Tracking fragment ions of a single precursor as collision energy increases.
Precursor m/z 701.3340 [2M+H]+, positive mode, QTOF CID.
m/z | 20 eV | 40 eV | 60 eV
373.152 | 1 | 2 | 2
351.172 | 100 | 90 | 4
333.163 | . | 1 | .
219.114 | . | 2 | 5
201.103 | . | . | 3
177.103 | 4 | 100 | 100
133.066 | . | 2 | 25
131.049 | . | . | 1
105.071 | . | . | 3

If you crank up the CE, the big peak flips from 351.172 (C21H23N2O3+) to 177.103 (C10H13N2O+).
FRAGMENTS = 351.172 C21H23N2O3+, 177.103 C10H13N2O+, 133.066 C9H9O+
FORMULA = C21H22N2O3
SMILES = O=C(CC1CCOc2ccccc21)Nc1cccc(N2CCCC2=O)c1
